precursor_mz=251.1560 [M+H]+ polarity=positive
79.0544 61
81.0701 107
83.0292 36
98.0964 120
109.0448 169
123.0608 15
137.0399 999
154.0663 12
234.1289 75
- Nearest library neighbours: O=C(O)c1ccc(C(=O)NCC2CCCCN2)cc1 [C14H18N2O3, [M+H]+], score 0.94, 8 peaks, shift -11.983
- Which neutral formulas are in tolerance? C14H19FN2O (+2.3 ppm), C13H24ClFO (-5.0 ppm), C14H22N2S (-6.6 ppm), C9H22N4O2S (+9.5 ppm); 9 CHNOPSFCl formulas within 10 ppm
- MolecularFormula: C14H19FN2O
- Give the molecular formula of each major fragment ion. 137.0399 C8H6FO+; 109.0448 C7H6F+; 98.0964 C6H12N+
- Annotation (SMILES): Cc1ccc(C(=O)NCC2CCCCN2)c(F)c1
- MS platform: Bruker timsTOF Pro 2
- CE: 40 eV
- Collision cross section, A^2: 159.1
